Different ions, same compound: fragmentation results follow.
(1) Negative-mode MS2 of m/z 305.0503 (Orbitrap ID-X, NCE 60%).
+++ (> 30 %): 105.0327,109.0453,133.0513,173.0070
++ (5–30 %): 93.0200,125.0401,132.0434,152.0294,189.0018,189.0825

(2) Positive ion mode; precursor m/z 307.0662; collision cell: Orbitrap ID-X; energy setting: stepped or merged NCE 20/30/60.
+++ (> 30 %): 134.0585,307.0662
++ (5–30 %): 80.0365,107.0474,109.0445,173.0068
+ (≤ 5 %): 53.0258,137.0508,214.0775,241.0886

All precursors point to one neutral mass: 306.0576 from 305.0503 as [M-H]-; 306.0589 from 307.0662 as [M+H]+.
Anyone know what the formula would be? C13H11FN4O2S. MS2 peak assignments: from the [M+H]+ precursor, 173.0068 C7H6FO2S+, 134.0585 C6H6N4+, 109.0445 C7H6F+. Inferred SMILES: Cc1cc(S(=O)(=O)Nc2cccn3cnnc23)ccc1F. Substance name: 4-FLUORO-3-METHYL-N-{[1,2,4]TRIAZOLO[4,3-A]PYRIDIN-8-YL}BENZENE-1-SULFONAMIDE.
